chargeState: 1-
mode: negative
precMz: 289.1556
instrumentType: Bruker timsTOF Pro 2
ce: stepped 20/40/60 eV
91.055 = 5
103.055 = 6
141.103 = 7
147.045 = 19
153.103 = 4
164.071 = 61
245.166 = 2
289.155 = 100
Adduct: [M-H]-
Formula: C16H22N2O3
Smiles: CC1CCCN1CC(=O)NC(Cc1ccccc1)C(=O)O
